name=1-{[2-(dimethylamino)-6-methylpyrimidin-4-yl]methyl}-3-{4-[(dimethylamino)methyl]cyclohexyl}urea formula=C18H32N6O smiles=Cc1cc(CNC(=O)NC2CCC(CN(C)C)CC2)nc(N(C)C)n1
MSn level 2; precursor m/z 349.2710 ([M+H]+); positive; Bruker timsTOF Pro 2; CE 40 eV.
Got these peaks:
**tall (>30%)** 193.1091 [C9H13N4O+] 167.1298 [C8H15N4+] 150.1032 [C8H12N3+]
**medium (5-30%)** 183.1498 [C10H19N2O+]
**short (<5%)** 140.1436 [C9H18N+] 138.1033 [C7H12N3+] 126.1034 107.0610 [C6H7N2+] 95.0859 [C7H11+]
